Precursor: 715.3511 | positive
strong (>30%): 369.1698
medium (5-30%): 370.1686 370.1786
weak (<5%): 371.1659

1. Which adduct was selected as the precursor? [2M+Na]+
2. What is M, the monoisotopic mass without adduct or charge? 346.1805
3. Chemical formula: C18H23FN4O2
4. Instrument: Bruker timsTOF Pro 2
5. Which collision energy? 40 eV
6. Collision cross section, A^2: 256.5
